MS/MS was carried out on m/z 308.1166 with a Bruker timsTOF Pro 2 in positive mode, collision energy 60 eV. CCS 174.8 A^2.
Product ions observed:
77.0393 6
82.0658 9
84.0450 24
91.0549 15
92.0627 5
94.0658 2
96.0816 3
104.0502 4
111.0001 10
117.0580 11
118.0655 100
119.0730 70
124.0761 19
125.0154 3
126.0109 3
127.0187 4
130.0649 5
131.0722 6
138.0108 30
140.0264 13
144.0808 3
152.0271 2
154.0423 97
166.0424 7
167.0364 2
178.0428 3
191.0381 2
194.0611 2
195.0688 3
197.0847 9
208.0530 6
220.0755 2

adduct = [M+H]+
formula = C15H18ClN3O2
smiles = O=C1CC(C(=O)N2CCN(c3ccccc3Cl)CC2)CN1
